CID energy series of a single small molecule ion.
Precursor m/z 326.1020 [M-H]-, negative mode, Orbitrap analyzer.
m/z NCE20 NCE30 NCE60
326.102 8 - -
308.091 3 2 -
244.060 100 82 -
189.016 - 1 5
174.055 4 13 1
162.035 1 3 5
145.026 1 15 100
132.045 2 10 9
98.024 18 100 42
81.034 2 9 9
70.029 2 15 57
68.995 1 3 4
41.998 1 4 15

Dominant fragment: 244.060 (C11H9F3NO2-) at low energy, 145.026 (C7H4F3-) at high energy.
fragments	244.060 C11H9F3NO2-; 174.055 C10H8NO2-; 145.026 C7H4F3-; 132.045 C8H6NO-; 98.024 C4H4NO2-; 70.029 C3H4NO-; 41.998 CNO-
formula	C16H16F3NO3
smiles	CC(O)(CNC(=O)c1ccccc1C(F)(F)F)Cc1ccco1
